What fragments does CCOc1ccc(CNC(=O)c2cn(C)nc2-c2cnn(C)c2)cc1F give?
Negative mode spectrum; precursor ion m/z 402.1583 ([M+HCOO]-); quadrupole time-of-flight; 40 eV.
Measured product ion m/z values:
105.0327;6 C7H5O-,
105.0457;7,
106.0419;14,
119.0474;26,
120.0566;7 C6H6N3-,
128.0716;7,
134.0722;95,
138.0368;27 C7H5FNO-,
146.0590;20,
161.0836;50 C8H9N4-,
165.0247;10,
166.0684;7 C9H9FNO-,
187.0627;100 C9H7N4O-,
206.0492;5,
263.0738;20,
315.1281;23,
326.1016;12,
334.0776;6,
356.1386;8,
356.1542;23 C18H19FN5O2-
CCS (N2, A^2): 273.3
